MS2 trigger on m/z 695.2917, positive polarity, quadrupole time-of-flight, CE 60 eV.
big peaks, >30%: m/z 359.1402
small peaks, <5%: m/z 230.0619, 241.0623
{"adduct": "[2M+Na]+", "neutral_mass": "336.1508", "formula": "C17H24N2O3S", "smiles": "C1COCCN1C(=O)CSCC(=O)NC(C)c1ccc(C)cc1"}
